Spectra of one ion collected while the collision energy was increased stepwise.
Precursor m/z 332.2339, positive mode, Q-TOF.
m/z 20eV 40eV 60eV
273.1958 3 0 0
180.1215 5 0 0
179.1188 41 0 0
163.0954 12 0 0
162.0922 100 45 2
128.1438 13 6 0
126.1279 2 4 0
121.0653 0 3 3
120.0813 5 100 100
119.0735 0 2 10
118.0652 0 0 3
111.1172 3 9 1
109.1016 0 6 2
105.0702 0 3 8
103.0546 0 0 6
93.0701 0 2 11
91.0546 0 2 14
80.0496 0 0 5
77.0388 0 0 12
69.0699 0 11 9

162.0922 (C10H12NO+) is most intense at low collision energy but is overtaken by 120.0813 (C8H10N+) at high collision energy.
1. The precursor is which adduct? [M+H]+
2. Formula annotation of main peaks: 179.1188 C10H15N2O+; 162.0922 C10H12NO+; 128.1438 C8H18N+; 120.0813 C8H10N+; 119.0735 C8H9N+; 93.0701 C7H9+; 91.0546 C7H7+; 77.0388 C6H5+
3. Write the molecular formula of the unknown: C19H29N3O2
4. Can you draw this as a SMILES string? CC(=O)NCc1cccc(CNC(=O)NCC2CCC(C)CC2)c1
